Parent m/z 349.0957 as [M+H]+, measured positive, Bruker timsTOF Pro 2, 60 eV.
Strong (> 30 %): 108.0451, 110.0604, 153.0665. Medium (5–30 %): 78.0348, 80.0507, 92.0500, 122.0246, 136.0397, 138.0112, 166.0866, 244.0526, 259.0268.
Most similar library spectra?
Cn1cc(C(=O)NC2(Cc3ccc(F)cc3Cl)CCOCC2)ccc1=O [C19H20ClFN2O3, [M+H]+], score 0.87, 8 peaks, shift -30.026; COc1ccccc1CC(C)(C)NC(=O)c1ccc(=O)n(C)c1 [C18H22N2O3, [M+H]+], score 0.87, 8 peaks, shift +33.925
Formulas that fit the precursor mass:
C17H17ClN2O4 (+2.1 ppm), C11H18F2O10 (+4.7 ppm), C18H18ClFN2S (+6.0 ppm), C18H20O3S2 (+8.7 ppm), C9H18F2N4O6S (-8.9 ppm); 109 CHNOPSFCl formulas within 10 ppm
Identify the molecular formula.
C17H17ClN2O4
Putative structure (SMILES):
CCC(NC(=O)c1ccc(=O)n(C)c1)(C(=O)O)c1ccc(Cl)cc1
